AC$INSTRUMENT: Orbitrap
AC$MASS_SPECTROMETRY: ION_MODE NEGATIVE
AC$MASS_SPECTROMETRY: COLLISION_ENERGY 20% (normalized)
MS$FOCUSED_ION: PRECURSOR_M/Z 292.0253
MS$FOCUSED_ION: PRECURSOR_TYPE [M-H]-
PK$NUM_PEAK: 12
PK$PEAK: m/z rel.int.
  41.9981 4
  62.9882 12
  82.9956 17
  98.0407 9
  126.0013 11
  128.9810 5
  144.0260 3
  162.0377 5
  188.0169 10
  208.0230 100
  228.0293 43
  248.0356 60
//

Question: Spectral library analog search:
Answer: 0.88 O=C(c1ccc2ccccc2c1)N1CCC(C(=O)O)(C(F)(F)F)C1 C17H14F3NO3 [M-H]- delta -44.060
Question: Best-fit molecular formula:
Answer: C11H10F3NO3S
Question: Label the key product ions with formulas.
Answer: 248.0356 C10H9F3NOS-, 228.0293 C10H8F2NOS-, 208.0230 C7H5F3NO3-, 188.0169 C7H4F2NO3-, 162.0377 C6H6F2NO2-, 82.9956 C4H3S-, 41.9981 CNO-
Question: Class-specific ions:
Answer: 41.9981 = cyanate
Question: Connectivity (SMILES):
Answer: O=C(c1cccs1)N1CCC(C(=O)O)(C(F)(F)F)C1
